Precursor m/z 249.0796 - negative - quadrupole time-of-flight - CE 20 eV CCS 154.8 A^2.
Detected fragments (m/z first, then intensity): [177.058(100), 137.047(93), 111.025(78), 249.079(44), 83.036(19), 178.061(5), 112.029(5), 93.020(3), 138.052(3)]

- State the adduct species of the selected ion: [M-H]-
- Monoisotopic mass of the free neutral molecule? 250.0866
- Predicted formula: C11H11FN4O2
- Assign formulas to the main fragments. 137.047 C5H5N4O-; 111.025 C6H4FO-; 83.036 C2H3N4-
- What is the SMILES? c1nnc(NC(=O)C(C)Oc2cccc(F)c2)[nH]1
